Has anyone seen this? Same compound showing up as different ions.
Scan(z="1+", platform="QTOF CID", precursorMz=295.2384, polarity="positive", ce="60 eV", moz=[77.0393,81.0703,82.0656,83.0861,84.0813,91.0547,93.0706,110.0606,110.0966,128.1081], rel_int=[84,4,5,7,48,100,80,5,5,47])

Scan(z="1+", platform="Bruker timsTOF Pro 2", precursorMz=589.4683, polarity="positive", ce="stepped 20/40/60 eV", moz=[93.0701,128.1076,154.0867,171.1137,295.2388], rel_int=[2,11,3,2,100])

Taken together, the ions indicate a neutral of 294.2311 from 295.2384 as [M+H]+; 294.2305 from 589.4683 as [2M+H]+.
{"formula": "C17H30N2O2", "fragments": "from the [2M+H]+ precursor, 295.2388 C17H31N2O2+; 128.1076 C7H14NO+", "smiles": "CC(CC1CCCCC1)NC(=O)N1C2CCC1CC(O)C2"}
